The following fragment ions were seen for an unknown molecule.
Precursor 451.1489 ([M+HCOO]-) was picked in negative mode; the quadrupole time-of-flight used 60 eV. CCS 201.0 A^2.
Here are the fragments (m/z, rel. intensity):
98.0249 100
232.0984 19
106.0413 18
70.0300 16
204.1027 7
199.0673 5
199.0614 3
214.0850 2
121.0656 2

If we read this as [M+HCOO]-, the neutral should be 451.1489 - 44.9982 = 406.1507 Da.
Elemental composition C21H21F3N2O3 (+0.7 ppm, RDBE 11), picked from 160 formulas within 10 ppm.
Subformula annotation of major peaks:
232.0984 C13H14NO3-, loss of C9H8F3NO2
204.1027 C12H14NO2-, loss of C10H8F3NO3
106.0413 C7H6O-, loss of C15H16F3N2O4
98.0249 C4H4NO2-, loss of C18H18F3NO3
70.0300 C3H4NO-, loss of C19H18F3NO4
Compound: COc1ccc(CCNC(=O)C2CC(=O)N(c3cccc(C(F)(F)F)c3)C2)cc1; Formula: C21H21F3N2O3
